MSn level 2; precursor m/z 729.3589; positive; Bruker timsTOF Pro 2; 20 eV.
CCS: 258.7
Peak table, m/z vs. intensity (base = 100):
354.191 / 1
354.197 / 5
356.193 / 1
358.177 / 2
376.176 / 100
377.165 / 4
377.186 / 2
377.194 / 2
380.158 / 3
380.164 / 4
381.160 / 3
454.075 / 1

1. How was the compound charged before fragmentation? [2M+Na]+
2. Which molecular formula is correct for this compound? C19H23N5O2
